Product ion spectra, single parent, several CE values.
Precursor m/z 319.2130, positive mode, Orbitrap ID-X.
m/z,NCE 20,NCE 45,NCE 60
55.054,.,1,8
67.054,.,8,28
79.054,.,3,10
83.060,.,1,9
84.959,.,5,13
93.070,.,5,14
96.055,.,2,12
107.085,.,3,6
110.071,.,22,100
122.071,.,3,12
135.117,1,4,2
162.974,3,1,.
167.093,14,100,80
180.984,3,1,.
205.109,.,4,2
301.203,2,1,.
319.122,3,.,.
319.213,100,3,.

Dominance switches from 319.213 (C17H27N4O2+) to 110.071 (C5H8N3+) across the collision energy range.
1. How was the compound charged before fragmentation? [M+H]+
2. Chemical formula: C17H26N4O2
3. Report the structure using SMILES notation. CN1CCn2nc(NC(=O)CCC3CCCCCC3)cc2C1=O
